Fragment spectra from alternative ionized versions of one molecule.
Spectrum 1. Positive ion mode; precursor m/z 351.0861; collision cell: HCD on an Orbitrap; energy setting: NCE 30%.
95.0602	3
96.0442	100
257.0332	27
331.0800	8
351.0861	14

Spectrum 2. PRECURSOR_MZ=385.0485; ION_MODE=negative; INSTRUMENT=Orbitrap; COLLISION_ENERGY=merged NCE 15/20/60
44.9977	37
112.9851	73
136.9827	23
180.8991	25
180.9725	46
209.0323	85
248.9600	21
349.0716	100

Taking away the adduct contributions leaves 350.0788 from 351.0861 as [M+H]+; 350.0791 from 385.0485 as [M+Cl]-.
Predicted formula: C16H10F4N4O
List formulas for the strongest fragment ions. from the [M+H]+ precursor, 331.0800 C16H10F3N4O+; 257.0332 C11H5F4N2O+; 95.0602 C5H7N2+
What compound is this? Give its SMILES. O=C(Nc1ccncc1)c1cnn(-c2ccccc2F)c1C(F)(F)F
